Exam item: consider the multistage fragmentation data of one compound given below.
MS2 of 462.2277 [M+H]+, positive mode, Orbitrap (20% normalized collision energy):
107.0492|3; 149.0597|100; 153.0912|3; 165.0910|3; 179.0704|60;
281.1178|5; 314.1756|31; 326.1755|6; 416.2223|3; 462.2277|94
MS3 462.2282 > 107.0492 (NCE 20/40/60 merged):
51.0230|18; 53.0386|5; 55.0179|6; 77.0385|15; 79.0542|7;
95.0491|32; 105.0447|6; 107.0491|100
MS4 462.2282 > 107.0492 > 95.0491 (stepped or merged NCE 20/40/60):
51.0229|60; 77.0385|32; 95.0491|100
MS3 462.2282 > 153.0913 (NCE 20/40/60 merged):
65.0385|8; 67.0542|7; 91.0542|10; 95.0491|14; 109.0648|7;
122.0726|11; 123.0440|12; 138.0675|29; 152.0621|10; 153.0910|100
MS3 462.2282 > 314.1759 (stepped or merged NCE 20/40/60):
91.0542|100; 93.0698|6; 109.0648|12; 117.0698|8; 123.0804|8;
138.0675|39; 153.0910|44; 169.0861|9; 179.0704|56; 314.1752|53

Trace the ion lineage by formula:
C28H32NO5+ -(C21H25NO4)-> C7H7O+ -(C)-> C6H7O+
C28H32NO5+ -(C19H19NO3)-> C9H13O2+
C28H32NO5+ -(C9H8O2)-> C19H24NO3+
- Provide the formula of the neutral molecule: C28H31NO5
- Identify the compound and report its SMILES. COc1cc(C(=O)N(CCCc2ccccc2)Cc2ccc(CC(=O)O)cc2)cc(OC)c1C
